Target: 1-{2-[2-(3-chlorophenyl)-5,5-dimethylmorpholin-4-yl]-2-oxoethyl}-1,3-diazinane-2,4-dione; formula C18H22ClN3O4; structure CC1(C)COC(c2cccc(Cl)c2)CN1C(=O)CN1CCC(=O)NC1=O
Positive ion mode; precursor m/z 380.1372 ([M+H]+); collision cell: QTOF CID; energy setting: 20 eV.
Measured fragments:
84.0439, 2 [C4H6NO+]; 127.0506, 64 [C5H7N2O2+]; 154.0424, 16 [C8H9ClN+]; 155.0454, 100 [C6H7N2O3+]; 190.0397, 3; 226.0990, 96 [C12H17ClNO+]; 308.0791, 21 [C14H15ClN3O3+]; 380.1378, 4 [C18H23ClN3O4+]
CCS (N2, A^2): 267.1
